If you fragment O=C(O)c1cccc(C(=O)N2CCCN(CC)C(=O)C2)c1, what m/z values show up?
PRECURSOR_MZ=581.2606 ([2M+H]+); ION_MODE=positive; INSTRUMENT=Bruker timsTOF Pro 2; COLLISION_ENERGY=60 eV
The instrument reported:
s [> 30 %]: m/z 149.0238 [C8H5O3+]
m [5–30 %]: m/z 245.1278 [C14H17N2O2+] / 190.0863 [C11H12NO2+] / 84.0817 [C5H10N+]
w [≤ 5 %]: m/z 144.0459 [C9H6NO+]
CCS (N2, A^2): 223.7
